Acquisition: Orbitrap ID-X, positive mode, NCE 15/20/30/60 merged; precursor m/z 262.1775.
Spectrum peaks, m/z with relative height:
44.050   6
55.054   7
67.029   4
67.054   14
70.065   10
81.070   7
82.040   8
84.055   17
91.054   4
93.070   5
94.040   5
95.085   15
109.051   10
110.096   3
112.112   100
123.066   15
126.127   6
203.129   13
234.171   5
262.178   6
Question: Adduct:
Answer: [M+H]+
Question: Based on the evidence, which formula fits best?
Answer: C12H19N7
Question: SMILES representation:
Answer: CNC1(CNc2nccn3nnnc23)CCCCC1
Question: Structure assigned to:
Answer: N-{[1-(methylamino)cyclohexyl]methyl}-[1,2,3,4]tetrazolo[1,5-a]pyrazin-8-amine
